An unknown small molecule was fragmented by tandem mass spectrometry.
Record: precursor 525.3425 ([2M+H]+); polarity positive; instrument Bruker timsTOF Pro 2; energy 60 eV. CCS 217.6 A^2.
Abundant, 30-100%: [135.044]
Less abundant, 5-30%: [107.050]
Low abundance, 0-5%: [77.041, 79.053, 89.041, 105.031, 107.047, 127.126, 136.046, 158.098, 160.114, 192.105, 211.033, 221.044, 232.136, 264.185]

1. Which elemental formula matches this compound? C15H22N2O2
2. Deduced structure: Cc1ccc(O)cc1C(=O)N1CC(C)N(C)CC1C
